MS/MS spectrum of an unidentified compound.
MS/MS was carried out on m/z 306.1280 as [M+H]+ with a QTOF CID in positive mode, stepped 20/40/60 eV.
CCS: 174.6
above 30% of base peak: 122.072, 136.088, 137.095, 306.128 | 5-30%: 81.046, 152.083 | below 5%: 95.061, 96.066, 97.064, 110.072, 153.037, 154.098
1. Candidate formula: C15H19N3O2S
2. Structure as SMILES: Cc1ccc(S(=O)(=O)Cc2nnc(C3CC3)n2C)cc1C
